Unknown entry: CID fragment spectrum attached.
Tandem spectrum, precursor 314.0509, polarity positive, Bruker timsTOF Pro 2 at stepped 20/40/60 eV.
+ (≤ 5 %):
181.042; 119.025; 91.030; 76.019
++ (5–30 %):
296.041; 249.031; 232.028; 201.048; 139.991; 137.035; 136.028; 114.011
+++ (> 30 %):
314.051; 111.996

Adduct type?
[M+H]+
Neutral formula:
C13H10ClF2N3O2
Functional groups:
amide; pyridine; aryl chloride
Annotation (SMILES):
O=C(Nc1cccnc1OCC(F)F)c1ccc(Cl)cn1
